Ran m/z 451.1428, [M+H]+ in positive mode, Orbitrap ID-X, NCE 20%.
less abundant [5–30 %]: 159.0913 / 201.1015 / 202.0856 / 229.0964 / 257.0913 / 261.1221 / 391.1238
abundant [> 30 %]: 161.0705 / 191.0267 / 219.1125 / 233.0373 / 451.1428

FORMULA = C23H22N4O4S
SMILES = c1ccc2c(=O)nc(CSCC(=O)NC(Cc3c[nH]c4ccccc34)C(=O)OC)[nH]c2c1
